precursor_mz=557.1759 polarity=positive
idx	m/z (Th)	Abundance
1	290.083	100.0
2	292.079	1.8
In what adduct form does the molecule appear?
[2M+Na]+
Write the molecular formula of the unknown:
C13H17NO3S
Top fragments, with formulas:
290.083 C13H17NNaO3S+
Instrument:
Bruker timsTOF Pro 2
Which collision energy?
20/40/60 eV combined
CCS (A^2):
229.8
